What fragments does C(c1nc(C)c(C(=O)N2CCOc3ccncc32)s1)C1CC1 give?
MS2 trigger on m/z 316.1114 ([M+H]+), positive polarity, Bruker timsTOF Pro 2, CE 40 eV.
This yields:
316.1118  92
180.0480  999
152.0532  692
139.0087  22
137.0713  240
136.0631  74
135.0556  118
126.0013  64
119.0732  28
111.0268  29
109.0527  59
108.0812  136
70.9956  37
